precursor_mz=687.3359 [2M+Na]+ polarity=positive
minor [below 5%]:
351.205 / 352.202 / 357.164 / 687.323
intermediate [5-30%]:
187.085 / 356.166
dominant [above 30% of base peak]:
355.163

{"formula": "C18H24N2O4", "groups": "carboxylic acid, amide, benzene ring", "smiles": "CCNC(=O)c1ccc(NC(=O)CC2(C(=O)O)CCCCC2)cc1", "instrument": "Bruker timsTOF Pro 2", "collision_energy": "20/40/60 eV combined", "ccs": "261.2"}
